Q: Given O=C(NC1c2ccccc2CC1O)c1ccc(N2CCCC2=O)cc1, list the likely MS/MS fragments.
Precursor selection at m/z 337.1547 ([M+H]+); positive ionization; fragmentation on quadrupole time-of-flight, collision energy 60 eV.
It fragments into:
mass: [188.0714, 160.0762, 105.0702, 162.0923, 115.0546, 132.0451, 120.0448, 117.0580]
abundance: [100, 98, 54, 44, 39, 37, 37, 31]
Collision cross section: 186.3
